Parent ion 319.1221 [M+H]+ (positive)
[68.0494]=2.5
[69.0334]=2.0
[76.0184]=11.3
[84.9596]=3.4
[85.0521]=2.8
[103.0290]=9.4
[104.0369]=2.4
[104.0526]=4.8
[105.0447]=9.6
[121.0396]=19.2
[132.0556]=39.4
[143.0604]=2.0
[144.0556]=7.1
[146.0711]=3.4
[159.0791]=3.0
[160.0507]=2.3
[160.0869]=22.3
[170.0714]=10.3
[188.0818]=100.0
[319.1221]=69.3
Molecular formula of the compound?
C15H18N4O2S
Proposed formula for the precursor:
C15H19N4O2S+
For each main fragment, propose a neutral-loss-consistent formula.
188.0818 C10H10N3O+, 160.0869 C9H10N3+, 132.0556 C7H6N3+, 121.0396 C6H5N2O+, 76.0184 C5H2N+
Count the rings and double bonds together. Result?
9
Q: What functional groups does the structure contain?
amide, nitrile, thioether, pyridine, morpholine
Structure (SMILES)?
C1CN(C(=O)C2CN(c3cccc(C#N)n3)CCO2)CCS1
Instrument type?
Orbitrap ID-X, MSn scans merged into one pseudo-MS2
Collision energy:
NCE 20/30/40/60 merged
